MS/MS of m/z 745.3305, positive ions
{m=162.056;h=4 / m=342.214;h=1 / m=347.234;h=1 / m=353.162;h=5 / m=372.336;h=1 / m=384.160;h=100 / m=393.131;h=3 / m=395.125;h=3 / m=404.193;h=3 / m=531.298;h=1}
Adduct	[2M+Na]+
Formula	C20H27NO3S
Precursor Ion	C40H54N2NaO6S2+
Smiles	O=C(C1CCS(=O)(=O)CC1)N1CC2(CCCCC2)C1c1ccccc1
Instrument	Bruker timsTOF Pro 2
Collision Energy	60 eV
Ccs	264.8
